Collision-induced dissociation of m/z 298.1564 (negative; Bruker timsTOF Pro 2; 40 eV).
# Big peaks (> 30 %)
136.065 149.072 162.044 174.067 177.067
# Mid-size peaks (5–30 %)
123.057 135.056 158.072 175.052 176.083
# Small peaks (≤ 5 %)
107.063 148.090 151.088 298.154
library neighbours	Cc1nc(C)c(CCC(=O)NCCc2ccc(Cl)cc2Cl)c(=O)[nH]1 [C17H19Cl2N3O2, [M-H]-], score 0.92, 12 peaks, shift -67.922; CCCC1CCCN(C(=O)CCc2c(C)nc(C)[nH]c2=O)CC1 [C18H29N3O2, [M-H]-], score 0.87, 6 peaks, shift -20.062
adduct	[M-H]-
formula	C17H21N3O2
smiles	c1(=O)[nH]c(C)nc(C)c1CCC(=O)NCCc1ccccc1
